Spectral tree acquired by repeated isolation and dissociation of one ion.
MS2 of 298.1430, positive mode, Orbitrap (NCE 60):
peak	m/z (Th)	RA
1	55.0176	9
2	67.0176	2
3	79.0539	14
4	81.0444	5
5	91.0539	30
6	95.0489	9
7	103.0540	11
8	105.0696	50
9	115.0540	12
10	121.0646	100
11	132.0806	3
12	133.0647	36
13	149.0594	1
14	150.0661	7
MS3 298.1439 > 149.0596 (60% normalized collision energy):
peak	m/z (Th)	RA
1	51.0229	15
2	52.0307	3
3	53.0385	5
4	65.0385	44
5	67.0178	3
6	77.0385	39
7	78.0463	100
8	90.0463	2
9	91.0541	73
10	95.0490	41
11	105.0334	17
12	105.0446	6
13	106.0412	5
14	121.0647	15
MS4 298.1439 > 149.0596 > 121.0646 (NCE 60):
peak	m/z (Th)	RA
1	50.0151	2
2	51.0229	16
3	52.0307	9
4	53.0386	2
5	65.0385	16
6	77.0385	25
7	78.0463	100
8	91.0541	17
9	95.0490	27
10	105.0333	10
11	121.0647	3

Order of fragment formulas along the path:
C18H20NO3+ -(C9H11NO)-> C9H9O2+ -(CO)-> C8H9O+
Q: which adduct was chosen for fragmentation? [M+H]+
Molecular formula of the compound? C18H19NO3
SMILES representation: COc1cccc(CC(=O)NC2c3ccccc3CC2O)c1
